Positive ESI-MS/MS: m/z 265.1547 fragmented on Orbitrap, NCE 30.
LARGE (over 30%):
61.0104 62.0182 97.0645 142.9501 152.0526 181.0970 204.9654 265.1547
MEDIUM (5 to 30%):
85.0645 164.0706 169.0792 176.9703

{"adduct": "[M+H]+", "formula": "C14H20N2O3"}
